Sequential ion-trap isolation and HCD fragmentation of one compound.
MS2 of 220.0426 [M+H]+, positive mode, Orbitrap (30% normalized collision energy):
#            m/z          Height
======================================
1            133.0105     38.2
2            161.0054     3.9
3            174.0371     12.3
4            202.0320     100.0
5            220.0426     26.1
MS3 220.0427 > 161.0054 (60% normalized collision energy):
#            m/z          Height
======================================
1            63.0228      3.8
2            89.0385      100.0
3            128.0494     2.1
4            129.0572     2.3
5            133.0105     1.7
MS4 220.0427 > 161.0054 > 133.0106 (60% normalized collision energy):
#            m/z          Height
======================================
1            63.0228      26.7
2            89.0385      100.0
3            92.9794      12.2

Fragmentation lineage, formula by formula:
C11H10NO2S+ -(C2H5NO)-> C9H5OS+ -(CO)-> C8H5S+
Q: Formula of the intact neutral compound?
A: C11H9NO2S
Q: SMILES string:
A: Cc1nc(-c2ccccc2)c(C(=O)O)s1
